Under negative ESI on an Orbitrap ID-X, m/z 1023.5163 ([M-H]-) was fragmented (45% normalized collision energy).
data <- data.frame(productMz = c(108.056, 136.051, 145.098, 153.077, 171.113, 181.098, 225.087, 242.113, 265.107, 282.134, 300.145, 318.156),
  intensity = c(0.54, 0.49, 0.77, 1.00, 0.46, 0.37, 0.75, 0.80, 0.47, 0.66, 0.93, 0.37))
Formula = C50H68N14O10
Precursor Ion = C50H67N14O10-
Rdbe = 24
Smiles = CCCCC(NC(C)=O)C(=O)NC1CC(=O)NCCCCC(C(=O)O)NC(=O)C(Cc2c[nH]c3ccccc23)NC(=O)C(CCCN=C(N)N)NC(=O)C(Cc2ccccc2)NC(=O)C(Cc2cnc[nH]2)NC1=O
Name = Bremelanotide
